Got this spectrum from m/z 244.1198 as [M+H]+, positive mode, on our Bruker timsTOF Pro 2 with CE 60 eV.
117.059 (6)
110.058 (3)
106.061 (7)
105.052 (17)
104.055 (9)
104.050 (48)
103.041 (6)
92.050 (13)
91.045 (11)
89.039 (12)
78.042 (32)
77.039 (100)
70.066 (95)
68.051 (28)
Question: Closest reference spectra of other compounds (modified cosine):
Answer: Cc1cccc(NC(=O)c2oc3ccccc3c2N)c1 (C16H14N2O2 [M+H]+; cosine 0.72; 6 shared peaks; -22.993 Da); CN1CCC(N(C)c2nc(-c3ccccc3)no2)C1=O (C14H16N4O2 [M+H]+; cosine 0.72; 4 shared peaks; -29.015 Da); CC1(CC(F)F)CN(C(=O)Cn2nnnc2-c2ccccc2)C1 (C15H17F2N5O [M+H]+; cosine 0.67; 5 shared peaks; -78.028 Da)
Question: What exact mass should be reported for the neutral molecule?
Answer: 243.1120
Question: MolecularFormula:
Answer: C12H13N5O
Question: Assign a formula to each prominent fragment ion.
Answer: 77.039 C6H5+; 70.066 C4H8N+; 68.051 C4H6N+
Question: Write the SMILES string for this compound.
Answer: O=C(Cn1nnc(-c2ccccc2)n1)NC1CC1
